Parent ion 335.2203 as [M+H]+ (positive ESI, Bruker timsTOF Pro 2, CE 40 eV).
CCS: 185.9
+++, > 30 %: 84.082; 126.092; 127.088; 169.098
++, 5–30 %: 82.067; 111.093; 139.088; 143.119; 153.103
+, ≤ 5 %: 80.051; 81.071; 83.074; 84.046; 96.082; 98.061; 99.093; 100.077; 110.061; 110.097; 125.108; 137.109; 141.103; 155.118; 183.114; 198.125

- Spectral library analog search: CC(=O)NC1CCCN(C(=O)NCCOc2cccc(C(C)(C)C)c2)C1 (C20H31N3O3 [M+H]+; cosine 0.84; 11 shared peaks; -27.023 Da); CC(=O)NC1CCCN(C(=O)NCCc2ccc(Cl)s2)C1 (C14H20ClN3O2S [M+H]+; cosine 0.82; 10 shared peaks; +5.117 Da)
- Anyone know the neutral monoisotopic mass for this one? 334.2117
- Which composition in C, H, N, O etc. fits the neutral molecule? C16H26N6O2
- The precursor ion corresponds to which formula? C16H27N6O2+
- Sum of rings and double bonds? 7
- Compound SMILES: CC(=O)NC1CCCN(C(=O)Cn2nnnc2C2CCCCC2)C1
